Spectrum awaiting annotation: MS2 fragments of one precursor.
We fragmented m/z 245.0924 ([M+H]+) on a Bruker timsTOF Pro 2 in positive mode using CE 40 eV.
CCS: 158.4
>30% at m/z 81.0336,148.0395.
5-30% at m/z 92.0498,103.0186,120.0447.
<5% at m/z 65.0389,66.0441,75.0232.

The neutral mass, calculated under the [M+H]+ assumption, is 245.0924 - 1.0073 = 244.0851 Da.
Candidates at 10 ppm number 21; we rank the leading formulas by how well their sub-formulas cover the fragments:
C13H12N2O3 +1.4 ppm, 100%
C7H13N6O2P +5.6 ppm, 100%
C8H13ClN6O +4.9 ppm, 91%
C11H9FN6 -8.8 ppm, 79%
C10H13FN2O4 -3.3 ppm, 70%
Coverage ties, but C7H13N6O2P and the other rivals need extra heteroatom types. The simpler C13H12N2O3 is right (+1.4 ppm; RDBE 9).
Main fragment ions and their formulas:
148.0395 C8H6NO2+, loss of C5H7NO
120.0447 C7H6NO+, loss of C6H7NO2
103.0186 C7H3O+, loss of C6H10N2O2
92.0498 C6H6N+, loss of C7H7NO3
81.0336 C5H5O+, loss of C8H8N2O2
75.0232 C6H3+, loss of C7H10N2O3
The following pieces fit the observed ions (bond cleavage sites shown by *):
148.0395 *C(=O)c1cccc(C(N)=O)c1
120.0447 *c1cccc(C(N)=O)c1
81.0336 *Cc1ccoc1
75.0232 *c1cccc(*)c1
Assigned: N1-[(furan-3-yl)methyl]benzene-1,3-dicarboxamide / C13H12N2O3 / C(NC(=O)c1cccc(C(N)=O)c1)c1ccoc1
